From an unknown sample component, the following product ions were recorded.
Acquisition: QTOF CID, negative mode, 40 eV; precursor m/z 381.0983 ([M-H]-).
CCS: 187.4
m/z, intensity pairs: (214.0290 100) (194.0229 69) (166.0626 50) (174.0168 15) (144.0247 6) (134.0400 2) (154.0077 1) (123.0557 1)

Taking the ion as [M-H]-, the neutral mass is 381.0983 + 1.0073 = 382.1056 Da.
Accurate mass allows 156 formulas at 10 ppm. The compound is C17H14F4N4O2 (+0.8 ppm, 11 rings plus double bonds).
Peak-by-peak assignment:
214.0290 C10H4F4N-, loss of C7H9N3O2
166.0626 C7H8N3O2-, loss of C10H5F4N
144.0247 C9H3FN-, loss of C8H10F3N3O2
Here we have N-[2,2,2-trifluoro-1-(4-fluoro-1H-indol-3-yl)ethyl]-5H,6H,8H-imidazo[2,1-c][1,4]oxazine-2-carboxamide, C17H14F4N4O2, whose SMILES is O=C(NC(c1c[nH]c2cccc(F)c12)C(F)(F)F)c1cn2c(n1)COCC2.
